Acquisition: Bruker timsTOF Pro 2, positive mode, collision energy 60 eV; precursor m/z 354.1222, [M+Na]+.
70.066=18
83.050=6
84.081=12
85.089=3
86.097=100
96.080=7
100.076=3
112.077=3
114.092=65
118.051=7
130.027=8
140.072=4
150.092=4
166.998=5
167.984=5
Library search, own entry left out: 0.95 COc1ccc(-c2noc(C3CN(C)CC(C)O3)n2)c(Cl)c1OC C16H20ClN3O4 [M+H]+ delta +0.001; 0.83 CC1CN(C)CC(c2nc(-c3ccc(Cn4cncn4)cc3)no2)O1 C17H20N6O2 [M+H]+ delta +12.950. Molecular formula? C17H18FN3O3. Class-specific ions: 70.066 = pyrrolinium (proline/pyrrolidine immonium). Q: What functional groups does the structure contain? amide, lactam, benzene ring, aryl fluoride. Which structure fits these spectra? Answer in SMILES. n1oc(-c2ccccc2F)c(C)c1NC(=O)CCN1CCCC1=O.
